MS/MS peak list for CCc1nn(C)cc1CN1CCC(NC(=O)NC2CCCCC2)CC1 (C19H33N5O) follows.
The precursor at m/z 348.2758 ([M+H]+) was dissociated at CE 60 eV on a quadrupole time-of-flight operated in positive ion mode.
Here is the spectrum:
m/z,RA
123.092,1000
108.069,32
95.061,104
82.067,58
80.050,21
CCS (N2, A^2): 192.3
